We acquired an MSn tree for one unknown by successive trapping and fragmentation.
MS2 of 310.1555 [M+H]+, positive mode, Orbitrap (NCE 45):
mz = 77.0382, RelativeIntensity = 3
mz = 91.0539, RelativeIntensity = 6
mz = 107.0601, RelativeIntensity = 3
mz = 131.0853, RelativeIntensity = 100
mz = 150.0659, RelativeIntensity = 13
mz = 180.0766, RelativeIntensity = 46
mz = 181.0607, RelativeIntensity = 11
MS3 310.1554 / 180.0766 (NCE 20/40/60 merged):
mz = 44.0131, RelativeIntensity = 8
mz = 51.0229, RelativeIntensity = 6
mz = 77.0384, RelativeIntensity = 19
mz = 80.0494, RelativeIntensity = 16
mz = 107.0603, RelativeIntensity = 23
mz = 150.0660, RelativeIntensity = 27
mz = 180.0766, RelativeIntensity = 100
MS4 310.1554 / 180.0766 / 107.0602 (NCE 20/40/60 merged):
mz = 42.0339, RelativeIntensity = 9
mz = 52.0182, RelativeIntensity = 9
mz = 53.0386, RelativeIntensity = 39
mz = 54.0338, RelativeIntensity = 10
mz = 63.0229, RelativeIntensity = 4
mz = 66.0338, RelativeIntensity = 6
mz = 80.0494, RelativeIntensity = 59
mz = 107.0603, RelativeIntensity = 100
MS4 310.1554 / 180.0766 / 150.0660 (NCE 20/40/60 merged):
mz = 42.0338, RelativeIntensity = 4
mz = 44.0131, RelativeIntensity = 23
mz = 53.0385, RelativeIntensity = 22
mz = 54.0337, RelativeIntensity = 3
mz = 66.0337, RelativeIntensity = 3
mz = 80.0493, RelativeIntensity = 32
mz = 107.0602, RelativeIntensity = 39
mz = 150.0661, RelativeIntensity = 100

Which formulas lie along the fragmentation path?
C18H20N3O2+, minus C10H10 gives C8H10N3O2+, minus C2H3NO2 gives C6H7N2+
C18H20N3O2+, minus C10H10 gives C8H10N3O2+, minus CH2O gives C7H8N3O+
1. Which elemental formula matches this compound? C18H19N3O2
2. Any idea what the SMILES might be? O=C(NC1CCCc2ccccc21)c1cc2c(nn1)CCOC2
